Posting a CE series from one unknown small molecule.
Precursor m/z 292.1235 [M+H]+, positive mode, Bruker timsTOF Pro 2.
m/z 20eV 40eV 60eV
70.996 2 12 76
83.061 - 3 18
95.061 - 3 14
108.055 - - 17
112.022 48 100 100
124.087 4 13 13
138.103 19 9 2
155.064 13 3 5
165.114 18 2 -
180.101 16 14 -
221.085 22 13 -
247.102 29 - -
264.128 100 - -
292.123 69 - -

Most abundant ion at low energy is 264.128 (C12H18N5S+); at high energy it is 112.022 (C5H6NS+).
FRAGMENTS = 264.128 C12H18N5S+; 247.102 C12H15N4S+; 180.101 C8H12N4O+; 165.114 C8H13N4+; 155.064 C7H11N2S+; 138.103 C7H12N3+; 124.087 C6H10N3+; 112.022 C5H6NS+
FORMULA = C13H17N5OS
SMILES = Cc1nc(CN2CCN(c3cnn(C)c3)C(=O)C2)cs1
